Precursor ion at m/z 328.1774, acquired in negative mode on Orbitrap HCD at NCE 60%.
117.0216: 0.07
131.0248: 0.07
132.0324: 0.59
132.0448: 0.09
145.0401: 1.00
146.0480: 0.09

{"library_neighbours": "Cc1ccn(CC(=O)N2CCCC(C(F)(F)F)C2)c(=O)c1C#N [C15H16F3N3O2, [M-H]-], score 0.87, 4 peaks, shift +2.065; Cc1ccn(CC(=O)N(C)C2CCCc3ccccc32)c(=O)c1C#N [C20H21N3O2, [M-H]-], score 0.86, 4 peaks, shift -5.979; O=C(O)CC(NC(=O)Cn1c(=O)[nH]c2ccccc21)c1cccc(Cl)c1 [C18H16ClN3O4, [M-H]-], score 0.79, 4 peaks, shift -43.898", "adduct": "[M-H]-", "neutral_mass": "329.1852", "candidate_formulas": "C12H24ClN9 (+1.1 ppm), C17H23N5O2 (-1.5 ppm), C12H23F4N5O (+2.4 ppm), C16H27NO6 (+2.5 ppm), C10H28FN7S2 (+4.6 ppm); 14 CHNOPSFCl formulas within 5 ppm", "formula": "C17H23N5O2", "groups": "amide, methoxy, pyridine", "smiles": "n1(CC(=O)NC2CCCCCC2)cc(-c2ccc(OC)nc2)nn1"}
